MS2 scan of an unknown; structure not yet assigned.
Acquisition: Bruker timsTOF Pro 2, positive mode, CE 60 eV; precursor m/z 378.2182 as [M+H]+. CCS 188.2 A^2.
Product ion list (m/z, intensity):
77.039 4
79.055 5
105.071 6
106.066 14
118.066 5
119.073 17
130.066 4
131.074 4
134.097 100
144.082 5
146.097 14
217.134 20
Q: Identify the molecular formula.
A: C23H27N3O2
Q: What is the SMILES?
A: CCc1cccc(N2CC(C(=O)N3CCC(Cc4ccncc4)C3)CC2=O)c1
